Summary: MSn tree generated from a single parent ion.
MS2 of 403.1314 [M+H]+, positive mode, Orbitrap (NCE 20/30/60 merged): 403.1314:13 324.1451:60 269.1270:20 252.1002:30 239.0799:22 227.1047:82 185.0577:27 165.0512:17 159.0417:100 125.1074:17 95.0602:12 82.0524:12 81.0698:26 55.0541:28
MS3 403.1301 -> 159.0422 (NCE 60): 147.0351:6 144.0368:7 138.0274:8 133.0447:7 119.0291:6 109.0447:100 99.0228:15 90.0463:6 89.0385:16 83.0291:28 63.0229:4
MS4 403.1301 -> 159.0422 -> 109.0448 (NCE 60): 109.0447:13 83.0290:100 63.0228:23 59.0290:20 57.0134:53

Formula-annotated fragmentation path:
C18H22F3N2O3S+ -(C10H16N2O3S)-> C8H6F3+ -(CF2)-> C7H6F+
Which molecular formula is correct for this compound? C18H21F3N2O3S. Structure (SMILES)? CC(c1nc(C2(c3cccc(C(F)(F)F)c3)CCCCC2)no1)S(C)(=O)=O.
